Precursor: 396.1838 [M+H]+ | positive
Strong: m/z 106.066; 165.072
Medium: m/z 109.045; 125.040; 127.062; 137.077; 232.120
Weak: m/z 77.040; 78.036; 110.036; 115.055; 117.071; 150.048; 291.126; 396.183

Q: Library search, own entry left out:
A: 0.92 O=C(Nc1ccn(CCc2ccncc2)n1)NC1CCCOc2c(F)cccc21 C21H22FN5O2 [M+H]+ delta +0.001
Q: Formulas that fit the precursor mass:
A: C21H22FN5O2 (+1.9 ppm), C15H27ClFN5O4 (+7.5 ppm), C17H33NO5S2 (-8.8 ppm); 85 CHNOPSFCl formulas within 10 ppm
Q: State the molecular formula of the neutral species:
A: C21H22FN5O2
Q: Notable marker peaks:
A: 109.045 = fluorobenzyl
Q: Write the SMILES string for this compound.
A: O=C(Nc1ccn(CCc2ccncc2)n1)NC1CCCOc2cc(F)ccc21
Q: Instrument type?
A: Bruker timsTOF Pro 2
Q: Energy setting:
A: stepped 20/40/60 eV
Q: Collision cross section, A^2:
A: 183.9
